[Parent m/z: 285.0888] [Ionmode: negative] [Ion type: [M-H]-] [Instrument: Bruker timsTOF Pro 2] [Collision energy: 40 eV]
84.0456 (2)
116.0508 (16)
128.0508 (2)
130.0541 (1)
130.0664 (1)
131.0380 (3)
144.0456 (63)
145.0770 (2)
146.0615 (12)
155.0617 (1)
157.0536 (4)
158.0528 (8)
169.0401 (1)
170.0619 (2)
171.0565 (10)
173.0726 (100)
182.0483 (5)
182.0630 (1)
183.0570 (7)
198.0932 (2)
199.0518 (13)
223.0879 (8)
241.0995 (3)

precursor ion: C15H13N2O4-
fragments: 173.0726 C10H9N2O-, 144.0456 C9H6NO-, 116.0508 C8H6N-
formula: C15H14N2O4
rdbe: 10
groups: carboxylic acid, amide, benzene ring, pyridine
smiles: C1(C(=O)NCc2cc(=O)[nH]c3ccccc23)CC1C(=O)O
